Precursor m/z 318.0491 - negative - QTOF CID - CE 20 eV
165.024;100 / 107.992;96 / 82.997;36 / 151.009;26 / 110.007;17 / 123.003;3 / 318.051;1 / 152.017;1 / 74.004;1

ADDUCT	[M-H]-
CANDIDATE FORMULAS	C13H13N5OS2 (+0.7 ppm), C11H14ClN3O6 (-2.3 ppm), C10H6FN9O3 (-4.3 ppm), C7H16Cl2FN7S (+4.6 ppm); 72 CHNOPSFCl formulas within 10 ppm
FORMULA	C13H13N5OS2
FRAGMENTS	165.024 C6H5N4S-; 151.009 C5H3N4S-; 110.007 C5H4NS-; 107.992 C5H2NS-; 82.997 C4H3S-
SMILES	CC(NC(=O)Cn1nnc(-c2cccs2)n1)c1cccs1
